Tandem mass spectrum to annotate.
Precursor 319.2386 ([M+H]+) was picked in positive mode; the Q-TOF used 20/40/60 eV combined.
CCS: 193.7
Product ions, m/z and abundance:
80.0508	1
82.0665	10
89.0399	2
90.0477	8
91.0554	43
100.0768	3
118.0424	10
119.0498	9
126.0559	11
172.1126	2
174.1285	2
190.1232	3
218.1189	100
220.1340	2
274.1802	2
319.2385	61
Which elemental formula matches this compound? C19H30N2O2
Can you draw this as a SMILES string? CN(C)Cc1ccc(C(=O)N2CCCC2COC(C)(C)C)cc1
